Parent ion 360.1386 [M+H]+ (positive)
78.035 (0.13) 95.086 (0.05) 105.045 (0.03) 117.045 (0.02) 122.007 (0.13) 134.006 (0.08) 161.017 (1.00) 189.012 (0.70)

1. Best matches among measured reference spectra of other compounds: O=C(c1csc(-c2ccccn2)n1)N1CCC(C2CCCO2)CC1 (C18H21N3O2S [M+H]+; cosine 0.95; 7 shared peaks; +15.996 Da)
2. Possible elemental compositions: C10H23ClFN7O2S (+1.9 ppm), C18H21N3O3S (+2.7 ppm), C14H27ClFNO4S (-5.6 ppm), C17H20F3NO4 (-8.7 ppm), C15H23ClFN5S (-9.3 ppm); 79 CHNOPSFCl formulas within 10 ppm
3. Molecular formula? C18H21N3O3S
4. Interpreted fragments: 189.012 C9H5N2OS+, 161.017 C8H5N2S+, 95.086 C7H11+, 78.035 C5H4N+
5. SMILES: C1(C)CCC(NC(=O)c2csc(-c3ccccn3)n2)(C(=O)OC)CC1
6. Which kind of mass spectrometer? Bruker timsTOF Pro 2
7. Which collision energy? 60 eV
8. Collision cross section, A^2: 183.4
